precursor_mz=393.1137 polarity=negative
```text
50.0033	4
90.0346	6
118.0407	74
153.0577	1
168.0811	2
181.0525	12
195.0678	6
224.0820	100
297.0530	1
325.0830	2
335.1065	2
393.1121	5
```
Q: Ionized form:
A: [M-H]-
Q: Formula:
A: C19H18N6O2S
Q: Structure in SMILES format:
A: CCc1nnc(NC(=O)COc2ccc(C)cc2-n2nc3ccccc3n2)s1
Q: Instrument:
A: Orbitrap ID-X, MSn scans merged into one pseudo-MS2
Q: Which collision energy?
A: merged NCE 20/30/40/60
